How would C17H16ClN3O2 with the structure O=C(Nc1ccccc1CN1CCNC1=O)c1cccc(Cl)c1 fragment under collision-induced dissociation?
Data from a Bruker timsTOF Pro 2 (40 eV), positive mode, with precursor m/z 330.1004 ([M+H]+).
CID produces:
**Large** 132.0453 [C8H6NO+], 138.9954 [C7H4ClO+]
**Medium** 99.0560 [C4H7N2O+], 111.0004 [C6H4Cl+], 209.0844, 244.0533 [C14H11ClNO+]
**Small** 106.0657 [C7H8N+], 125.0160 [C7H6Cl+], 193.0889 [C14H11N+], 228.0580 [C14H11ClN+]
Ion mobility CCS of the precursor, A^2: 177.4
